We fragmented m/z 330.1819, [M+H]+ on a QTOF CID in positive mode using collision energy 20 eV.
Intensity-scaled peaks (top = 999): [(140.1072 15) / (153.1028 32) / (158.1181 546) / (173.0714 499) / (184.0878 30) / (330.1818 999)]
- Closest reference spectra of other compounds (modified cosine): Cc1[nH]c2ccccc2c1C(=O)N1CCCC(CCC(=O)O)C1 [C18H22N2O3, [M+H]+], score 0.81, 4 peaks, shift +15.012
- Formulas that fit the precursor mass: C18H23N3O3 (+2.1 ppm), C15H30ClF2NS (-2.8 ppm), C16H28NO4P (-3.0 ppm), C15H27N3O3S (-8.2 ppm); 35 CHNOPSFCl formulas within 10 ppm
- Identify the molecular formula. C18H23N3O3
- Assign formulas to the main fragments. 184.0878 C11H10N3+, 173.0714 C10H9N2O+, 158.1181 C8H16NO2+
- Compound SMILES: O=C(O)CCC1CCCN(C(=O)CCc2nc3ccccc3[nH]2)C1
